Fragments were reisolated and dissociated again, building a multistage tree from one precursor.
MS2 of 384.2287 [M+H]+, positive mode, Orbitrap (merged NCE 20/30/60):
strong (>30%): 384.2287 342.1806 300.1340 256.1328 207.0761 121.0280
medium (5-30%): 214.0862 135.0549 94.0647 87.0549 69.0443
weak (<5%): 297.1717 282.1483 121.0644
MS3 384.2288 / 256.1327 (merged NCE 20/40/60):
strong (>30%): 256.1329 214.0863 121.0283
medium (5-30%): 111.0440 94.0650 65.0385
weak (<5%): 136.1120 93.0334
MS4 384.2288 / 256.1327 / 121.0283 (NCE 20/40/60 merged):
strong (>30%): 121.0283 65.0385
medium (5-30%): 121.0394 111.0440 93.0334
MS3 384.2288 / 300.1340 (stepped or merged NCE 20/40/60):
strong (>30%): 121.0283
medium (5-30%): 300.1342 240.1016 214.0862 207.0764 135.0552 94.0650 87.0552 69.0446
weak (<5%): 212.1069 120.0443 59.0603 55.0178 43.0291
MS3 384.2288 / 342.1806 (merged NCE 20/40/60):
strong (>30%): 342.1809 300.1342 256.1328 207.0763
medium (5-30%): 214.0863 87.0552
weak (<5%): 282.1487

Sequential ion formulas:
C22H30N3O3+, minus C6H12N2O gives C16H18NO2+, minus C9H13N gives C7H5O2+
C22H30N3O3+, minus C6H12 gives C16H18N3O3+
C22H30N3O3+, minus C3H6 gives C19H24N3O3+
1. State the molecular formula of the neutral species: C22H29N3O3
2. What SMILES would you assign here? CC(C)c1cccc(C(C)C)c1NC(=O)c1ccc(OC(C)C(=O)NN)cc1
